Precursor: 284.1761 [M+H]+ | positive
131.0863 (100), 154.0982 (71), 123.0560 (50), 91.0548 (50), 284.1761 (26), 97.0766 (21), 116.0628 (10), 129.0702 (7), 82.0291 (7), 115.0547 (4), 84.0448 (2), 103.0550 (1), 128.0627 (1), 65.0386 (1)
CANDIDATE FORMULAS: C17H21N3O (+1.3 ppm), C11H23F2N3O3 (-6.8 ppm), C12H27FNO3P (-8.6 ppm), C13H27ClFNO2 (-9.2 ppm); 15 CHNOPSFCl formulas within 10 ppm
FORMULA: C17H21N3O
PRECURSOR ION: C17H22N3O+
DIAGNOSTIC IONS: 91.0548 = benzyl/tropylium
SMILES: Cc1c(C(=O)N(C)C2CCCc3ccccc32)cnn1C
INSTRUMENT: Bruker timsTOF Pro 2
COLLISION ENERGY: stepped 20/40/60 eV
CCS: 168.0
